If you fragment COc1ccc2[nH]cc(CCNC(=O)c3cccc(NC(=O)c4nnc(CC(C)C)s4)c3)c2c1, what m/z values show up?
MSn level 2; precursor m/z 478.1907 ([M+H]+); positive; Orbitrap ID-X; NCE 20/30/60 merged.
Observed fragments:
mz	I %	Annotation
131.0725	3	C9H9N+
143.0726	6	C10H9N+
144.0804	2	C10H10N+
146.0232	47	C8H4NO2+
159.0675	19
174.0912	100	C11H12NO+
288.0803	24	C14H14N3O2S+
304.0845	2
319.1077	8	C19H15N2O3+
461.1636	7	C25H25N4O3S+
478.1901	10	C25H28N5O3S+
